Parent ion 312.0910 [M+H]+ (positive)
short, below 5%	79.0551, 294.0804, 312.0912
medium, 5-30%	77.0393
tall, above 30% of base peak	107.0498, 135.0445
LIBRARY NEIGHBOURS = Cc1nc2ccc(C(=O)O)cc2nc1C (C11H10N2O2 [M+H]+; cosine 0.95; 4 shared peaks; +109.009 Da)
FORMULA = C14H17NO5S
DIAGNOSTIC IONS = 77.0393 = phenyl
RDBE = 7
SMILES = c1cc(C(=O)O)ccc1CN(C)C(=O)C1CCCS1(=O)=O
INSTRUMENT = Bruker timsTOF Pro 2
COLLISION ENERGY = 20/40/60 eV combined
CCS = 173.6
